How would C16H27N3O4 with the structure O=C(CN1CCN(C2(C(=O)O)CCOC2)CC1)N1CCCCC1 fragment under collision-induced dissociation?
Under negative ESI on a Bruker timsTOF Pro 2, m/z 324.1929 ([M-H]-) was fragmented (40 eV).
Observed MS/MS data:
82.0290   26 C4H4NO-
82.0660   42 C5H8N-
96.0458   100 C5H6NO-
165.1035   55 C9H13N2O-
250.1959   7
324.1913   12 C16H26N3O4-
Ion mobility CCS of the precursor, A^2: 184.6
